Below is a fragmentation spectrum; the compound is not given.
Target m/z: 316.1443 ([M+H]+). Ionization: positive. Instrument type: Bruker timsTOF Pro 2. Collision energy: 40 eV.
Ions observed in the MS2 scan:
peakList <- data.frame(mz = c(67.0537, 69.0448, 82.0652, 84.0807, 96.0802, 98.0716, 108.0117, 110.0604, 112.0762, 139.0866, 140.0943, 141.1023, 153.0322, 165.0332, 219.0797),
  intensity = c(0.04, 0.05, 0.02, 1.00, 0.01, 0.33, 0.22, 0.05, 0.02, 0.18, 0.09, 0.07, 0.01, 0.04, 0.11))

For [M+H]+ the neutral molecule weighs 316.1443 - 1.0073 = 315.1370.
Mass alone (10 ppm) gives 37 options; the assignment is C12H21N5O3S, error +1.6 ppm, RDBE 5.
Key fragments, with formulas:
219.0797 C8H15N2O3S+, loss of C4H7N3
141.1023 C7H13N2O+, loss of C5H9N3O2S
139.0866 C7H11N2O+, loss of C5H11N3O2S
108.0117 C2H6NO2S+, loss of C10H16N4O
98.0716 C4H8N3+, loss of C8H14N2O3S
84.0807 C5H10N+, loss of C7H12N4O3S; tetrahydropyridinium (piperidine type)
69.0448 C3H5N2+, loss of C9H17N3O3S
Cleavage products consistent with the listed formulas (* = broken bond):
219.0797 *C1CCCN(C(=O)CNS(C)(=O)=O)C1
141.1023 *NCC(=O)N1CCCC(*)C1
139.0866 *NCC(=O)N1CCCC(*)C1
108.0117 *CNS(C)(=O)=O
The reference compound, Cc1nc(C)n(C2CCCN(C(=O)CNS(C)(=O)=O)C2)n1, has the formula C12H21N5O3S.
